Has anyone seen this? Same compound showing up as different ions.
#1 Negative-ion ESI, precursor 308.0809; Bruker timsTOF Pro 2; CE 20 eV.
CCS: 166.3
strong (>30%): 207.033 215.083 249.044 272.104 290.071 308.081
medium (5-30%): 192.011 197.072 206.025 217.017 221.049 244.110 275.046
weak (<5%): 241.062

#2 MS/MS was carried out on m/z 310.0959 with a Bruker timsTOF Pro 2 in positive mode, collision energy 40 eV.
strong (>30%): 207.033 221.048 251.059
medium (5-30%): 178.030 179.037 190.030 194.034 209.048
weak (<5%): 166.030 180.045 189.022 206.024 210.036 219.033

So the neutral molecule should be 309.0882 from 308.0809 as [M-H]-; 309.0886 from 310.0959 as [M+H]+.
Question: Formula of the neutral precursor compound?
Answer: C14H16ClN3O3
Question: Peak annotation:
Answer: from the [M-H]- precursor, 290.071 C14H13ClN3O2-; 272.104 C14H14N3O3-; 249.044 C12H10ClN2O2-; 215.083 C12H11N2O2-; 207.033 C10H8ClN2O-
Question: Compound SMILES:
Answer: CNC(=O)C(O)CNc1c(Cl)cnc2ccc(OC)cc12
